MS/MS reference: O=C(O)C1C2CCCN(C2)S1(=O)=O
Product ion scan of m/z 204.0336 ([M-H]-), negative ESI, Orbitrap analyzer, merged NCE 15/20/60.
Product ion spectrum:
160.0436;100 (C6H10NO2S-),63.9624;44 (O2S-),64.9702;7 (HO2S-),204.0335;3 (C7H10NO4S-),91.9810;3 (CH2NO2S-)
